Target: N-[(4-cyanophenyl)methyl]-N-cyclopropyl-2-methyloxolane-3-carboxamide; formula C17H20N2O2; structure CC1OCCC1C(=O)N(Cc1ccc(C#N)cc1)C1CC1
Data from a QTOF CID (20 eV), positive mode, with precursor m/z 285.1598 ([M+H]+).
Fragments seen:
```text
69.033; 0.27
85.064; 0.05
113.060; 0.26
116.049; 0.56
173.108; 1.00
199.087; 0.04
199.123; 0.03
267.150; 0.16
285.160; 0.39
```
Ion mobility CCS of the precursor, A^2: 169.7
